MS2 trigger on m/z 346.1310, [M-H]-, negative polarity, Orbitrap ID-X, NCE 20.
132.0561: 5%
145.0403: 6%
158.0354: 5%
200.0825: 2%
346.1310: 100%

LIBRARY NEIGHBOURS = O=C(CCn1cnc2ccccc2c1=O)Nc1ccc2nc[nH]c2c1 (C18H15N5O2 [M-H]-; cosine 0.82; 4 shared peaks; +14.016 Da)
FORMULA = C19H17N5O2
FRAGMENTS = 158.0354 C8H4N3O-, 145.0403 C8H5N2O-, 132.0561 C7H6N3-
SMILES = CCC(C(=O)Nc1nc2ccccc2[nH]1)n1cnc2ccccc2c1=O
NAME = N-(1H-benzimidazol-2-yl)-2-(4-oxoquinazolin-3(4H)-yl)butanamide
